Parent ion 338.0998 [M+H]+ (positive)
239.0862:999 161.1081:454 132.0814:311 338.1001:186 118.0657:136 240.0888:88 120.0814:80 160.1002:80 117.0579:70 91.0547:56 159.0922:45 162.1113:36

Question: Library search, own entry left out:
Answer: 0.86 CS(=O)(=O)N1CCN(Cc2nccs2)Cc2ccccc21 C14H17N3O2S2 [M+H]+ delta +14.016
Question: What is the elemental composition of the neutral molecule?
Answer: C15H19N3O2S2
Question: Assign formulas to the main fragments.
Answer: 239.0862 C11H15N2O2S+; 161.1081 C10H13N2+; 132.0814 C9H10N+; 120.0814 C8H10N+; 118.0657 C8H8N+
Question: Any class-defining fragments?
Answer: 91.0547 = benzyl/tropylium
Question: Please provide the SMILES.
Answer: CS(=O)(=O)N1CCN(CCc2ccns2)Cc2ccccc21
Question: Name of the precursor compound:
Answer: 1-methanesulfonyl-4-[2-(1,2-thiazol-5-yl)ethyl]-2,3,4,5-tetrahydro-1H-1,4-benzodiazepine
Question: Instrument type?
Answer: Bruker timsTOF Pro 2
Question: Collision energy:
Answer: 20/40/60 eV combined
Question: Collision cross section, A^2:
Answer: 170.5
